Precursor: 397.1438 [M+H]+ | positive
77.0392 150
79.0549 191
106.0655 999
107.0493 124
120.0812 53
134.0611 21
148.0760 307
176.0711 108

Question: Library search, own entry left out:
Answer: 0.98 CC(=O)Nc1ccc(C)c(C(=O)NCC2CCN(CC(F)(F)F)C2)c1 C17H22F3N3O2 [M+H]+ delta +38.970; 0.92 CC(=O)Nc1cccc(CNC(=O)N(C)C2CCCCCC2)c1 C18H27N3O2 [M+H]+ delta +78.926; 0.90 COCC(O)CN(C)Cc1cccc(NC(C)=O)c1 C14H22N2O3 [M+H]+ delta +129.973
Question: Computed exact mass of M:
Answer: 396.1353
Question: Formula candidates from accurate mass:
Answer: C18H24N2O6S (+2.6 ppm), C21H21ClN4O2 (+3.1 ppm), C16H26FO8P (+4.0 ppm), C24H19F3O2 (+7.1 ppm); 161 CHNOPSFCl formulas within 10 ppm
Question: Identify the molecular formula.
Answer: C21H21ClN4O2
Question: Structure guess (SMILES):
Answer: CC(=O)Nc1ccc(C)c(C(=O)Nc2c(C)c(C)nn2-c2ccc(Cl)cc2)c1
Question: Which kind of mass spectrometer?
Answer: Bruker timsTOF Pro 2
Question: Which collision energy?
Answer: 60 eV
Question: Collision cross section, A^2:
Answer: 190.6
